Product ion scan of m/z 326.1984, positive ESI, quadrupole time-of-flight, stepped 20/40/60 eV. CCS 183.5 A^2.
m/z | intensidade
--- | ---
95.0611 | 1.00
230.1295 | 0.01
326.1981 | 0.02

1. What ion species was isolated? [M+H-H2O]+
2. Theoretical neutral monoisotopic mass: 343.2008
3. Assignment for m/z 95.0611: C5H7N2+
4. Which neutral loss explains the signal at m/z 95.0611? C13H17N3O
5. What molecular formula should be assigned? C18H25N5O2
6. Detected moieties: tertiary amine; urea; pyridine; piperidine
7. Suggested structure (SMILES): O=C(NCc1c(C)noc1C)NC1CCN(Cc2ccccn2)CC1
